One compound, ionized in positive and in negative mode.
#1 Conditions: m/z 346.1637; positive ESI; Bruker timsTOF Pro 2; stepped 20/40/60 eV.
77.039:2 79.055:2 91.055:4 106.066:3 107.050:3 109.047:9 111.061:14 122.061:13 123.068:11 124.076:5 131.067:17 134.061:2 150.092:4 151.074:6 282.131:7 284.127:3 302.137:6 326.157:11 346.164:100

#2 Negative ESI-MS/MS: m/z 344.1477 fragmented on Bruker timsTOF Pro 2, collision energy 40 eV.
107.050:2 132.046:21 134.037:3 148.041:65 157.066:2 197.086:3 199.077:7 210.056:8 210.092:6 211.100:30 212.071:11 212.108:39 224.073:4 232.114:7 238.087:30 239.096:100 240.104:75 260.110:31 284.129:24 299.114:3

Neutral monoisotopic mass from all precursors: 345.1564 from 346.1637 as [M+H]+, 345.1550 from 344.1477 as [M-H]-.
What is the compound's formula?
C17H22F3NO3
Assigned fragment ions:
from the [M-H]- precursor, 260.110 C15H15FNO2-, 240.104 C15H14NO2-, 212.108 C14H14NO-, 211.100 C14H13NO-, 148.041 C8H6NO2-
Which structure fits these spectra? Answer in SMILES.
Cc1cc(NC(=O)C2CCCCC2C(F)(F)F)ccc1OCCO
